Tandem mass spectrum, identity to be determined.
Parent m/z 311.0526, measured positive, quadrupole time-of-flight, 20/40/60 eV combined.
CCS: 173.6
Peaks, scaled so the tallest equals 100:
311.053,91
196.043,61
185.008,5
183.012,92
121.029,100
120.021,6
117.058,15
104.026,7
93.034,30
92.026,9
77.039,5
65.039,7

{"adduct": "[M+H]+", "formula": "C13H14N2O3S2", "smiles": "Cc1csc(N(C)C(=O)c2ccc(S(C)(=O)=O)cc2)n1"}
